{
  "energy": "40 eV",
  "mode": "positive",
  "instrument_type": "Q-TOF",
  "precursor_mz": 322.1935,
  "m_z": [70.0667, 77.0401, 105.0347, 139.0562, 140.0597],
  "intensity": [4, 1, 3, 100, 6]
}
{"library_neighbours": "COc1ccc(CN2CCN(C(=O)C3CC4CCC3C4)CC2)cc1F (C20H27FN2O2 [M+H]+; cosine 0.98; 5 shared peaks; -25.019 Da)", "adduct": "[M+H]+", "neutral_mass": "321.1853", "candidate_formulas": "C15H29FNO3P (-2.1 ppm), C17H24FN3O2 (+3.0 ppm), C10H21F2N9O (+7.8 ppm), C22H24FN (-9.5 ppm); 19 CHNOPSFCl formulas within 10 ppm", "formula": "C17H24FN3O2", "fragments": "139.0562 C8H8FO+; 70.0667 C4H8N+", "diagnostic_ions": "70.0667 = pyrrolinium (proline/pyrrolidine immonium)", "rdbe": "7", "smiles": "COc1ccc(CN2CCN(C(=O)C3CCCN3)CC2)cc1F"}
